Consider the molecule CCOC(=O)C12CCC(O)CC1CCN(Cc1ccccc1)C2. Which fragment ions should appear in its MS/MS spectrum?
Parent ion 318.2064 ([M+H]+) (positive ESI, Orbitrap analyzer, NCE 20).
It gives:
large (over 30%): 318.2064
medium (5 to 30%): 244.1698
small (up to 5%): 272.1649
